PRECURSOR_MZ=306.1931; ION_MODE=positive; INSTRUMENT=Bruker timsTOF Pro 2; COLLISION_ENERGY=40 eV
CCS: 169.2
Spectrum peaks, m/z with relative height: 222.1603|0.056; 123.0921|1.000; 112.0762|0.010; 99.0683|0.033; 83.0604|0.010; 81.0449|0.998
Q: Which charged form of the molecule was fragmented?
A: [M+H]+
Q: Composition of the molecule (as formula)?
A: C15H23N5O2
Q: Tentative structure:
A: c1(C2C(C)OCCN2Cc2ccn(C(C)C)n2)nc(C)no1
